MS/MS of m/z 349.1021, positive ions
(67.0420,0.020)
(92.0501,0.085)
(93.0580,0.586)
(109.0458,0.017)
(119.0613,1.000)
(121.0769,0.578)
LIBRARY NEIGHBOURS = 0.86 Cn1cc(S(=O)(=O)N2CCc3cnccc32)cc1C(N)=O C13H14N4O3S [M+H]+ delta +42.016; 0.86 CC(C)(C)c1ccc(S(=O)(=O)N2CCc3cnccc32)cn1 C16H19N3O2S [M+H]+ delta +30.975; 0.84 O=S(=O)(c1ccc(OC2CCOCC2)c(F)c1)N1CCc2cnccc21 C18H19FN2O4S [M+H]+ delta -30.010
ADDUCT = [M+H]+
FORMULA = C17H17FN2O3S
SMILES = O=S(=O)(c1cc(F)ccc1OCC1CC1)N1CCc2cnccc21
INSTRUMENT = Bruker timsTOF Pro 2
COLLISION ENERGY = 60 eV
CCS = 176.3
